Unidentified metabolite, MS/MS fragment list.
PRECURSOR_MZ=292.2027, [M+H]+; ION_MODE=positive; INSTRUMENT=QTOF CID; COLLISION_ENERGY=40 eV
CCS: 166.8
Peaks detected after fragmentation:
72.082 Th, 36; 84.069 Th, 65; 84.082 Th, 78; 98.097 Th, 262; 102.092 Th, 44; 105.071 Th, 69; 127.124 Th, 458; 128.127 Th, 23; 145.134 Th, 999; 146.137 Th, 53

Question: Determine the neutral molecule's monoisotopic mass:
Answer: 291.1947
Question: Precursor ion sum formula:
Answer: C16H26N3O2+
Question: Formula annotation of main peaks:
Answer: 145.134 C7H17N2O+, 127.124 C7H15N2+, 105.071 C8H9+, 102.092 C5H12NO+, 98.097 C6H12N+, 84.082 C5H10N+, 84.069 C4H8N2+, 72.082 C4H10N+
Question: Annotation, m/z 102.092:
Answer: C5H12NO+
Question: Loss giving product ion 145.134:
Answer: C9H9NO
Question: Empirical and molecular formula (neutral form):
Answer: C16H25N3O2
Question: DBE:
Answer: 6
Question: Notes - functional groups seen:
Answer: alcohol; tertiary amine; urea; benzene ring; piperazine
Question: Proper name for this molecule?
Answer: 4-(2-hydroxypropyl)-N-(2-phenylethyl)piperazine-1-carboxamide
Question: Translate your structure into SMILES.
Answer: CC(O)CN1CCN(C(=O)NCCc2ccccc2)CC1
